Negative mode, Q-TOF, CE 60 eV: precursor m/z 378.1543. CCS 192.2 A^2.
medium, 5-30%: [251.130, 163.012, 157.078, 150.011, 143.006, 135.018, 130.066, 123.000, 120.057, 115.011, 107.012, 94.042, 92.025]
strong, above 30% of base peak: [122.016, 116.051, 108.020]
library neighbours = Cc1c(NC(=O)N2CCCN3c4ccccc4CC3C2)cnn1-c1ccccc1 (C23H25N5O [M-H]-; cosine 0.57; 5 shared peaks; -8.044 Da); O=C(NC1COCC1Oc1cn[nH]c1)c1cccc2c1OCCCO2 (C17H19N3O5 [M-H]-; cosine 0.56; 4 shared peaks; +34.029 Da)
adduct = [M-H]-
candidate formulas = C18H20F3N5O (-1.1 ppm), C13H26FN7OS2 (-2.2 ppm), C17H27F2NO4S (-3.5 ppm); 77 CHNOPSFCl formulas within 10 ppm
formula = C18H20F3N5O
name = N-[1-(2,2,2-trifluoroethyl)-1H-pyrazol-4-yl]-1H,2H,3H,4H,5H,11H,11aH-[1,4]diazepino[1,2-a]indole-2-carboxamide
smiles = O=C(Nc1cnn(CC(F)(F)F)c1)N1CCCN2c3ccccc3CC2C1
